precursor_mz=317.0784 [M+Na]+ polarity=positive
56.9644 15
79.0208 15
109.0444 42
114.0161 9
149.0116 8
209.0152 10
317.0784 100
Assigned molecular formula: C18H14O4. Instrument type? Orbitrap ID-X. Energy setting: NCE 20/30/60 merged.
